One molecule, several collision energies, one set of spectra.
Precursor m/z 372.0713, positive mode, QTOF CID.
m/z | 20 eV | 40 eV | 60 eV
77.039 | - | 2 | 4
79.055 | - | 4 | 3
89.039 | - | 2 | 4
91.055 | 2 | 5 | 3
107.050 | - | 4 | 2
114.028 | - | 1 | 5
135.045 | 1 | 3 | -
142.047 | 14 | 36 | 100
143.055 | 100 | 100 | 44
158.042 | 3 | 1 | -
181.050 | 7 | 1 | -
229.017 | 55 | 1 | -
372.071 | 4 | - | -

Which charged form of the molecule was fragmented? [M+H]+. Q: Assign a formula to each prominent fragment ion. 229.017 C9H9O5S+, 142.047 C7H6F2N+. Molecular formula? C16H15F2NO5S. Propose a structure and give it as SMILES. COc1ccc(CC(=O)O)cc1S(=O)(=O)N(C)c1ccc(F)c(F)c1.
